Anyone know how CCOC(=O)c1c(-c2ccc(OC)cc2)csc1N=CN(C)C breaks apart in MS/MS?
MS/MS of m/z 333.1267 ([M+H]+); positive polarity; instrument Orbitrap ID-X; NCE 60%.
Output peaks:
Intense, above 30% of base peak: 46.0651 [C2H8N+] / 232.0427 [C12H10NO2S+] / 272.0616 [C14H12N2O2S+] / 242.0271 [C13H8NO2S+] / 214.0322 [C12H8NOS+]
Moderate, 5-30%: 44.0495 [C2H6N+] / 244.0669 [C13H12N2OS+] / 287.0852 [C15H15N2O2S+] / 199.0086 / 170.0600 / 244.0421 [C13H10NO2S+] / 217.0319 [C12H9O2S+] / 202.0321 / 257.0378 [C13H9N2O2S+] / 201.0243 / 173.0294 / 229.0418 / 216.0477 [C12H10NOS+] / 198.0550 / 239.0816
